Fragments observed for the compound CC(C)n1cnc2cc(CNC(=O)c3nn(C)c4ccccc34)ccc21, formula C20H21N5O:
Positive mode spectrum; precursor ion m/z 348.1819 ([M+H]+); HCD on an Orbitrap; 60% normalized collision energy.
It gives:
high (>30%):
131.0602 [C8H7N2+]
mid (5-30%):
159.0551 [C9H7N2O+],173.1073 [C11H13N2+]
low (<5%):
119.0601 [C7H7N2+]
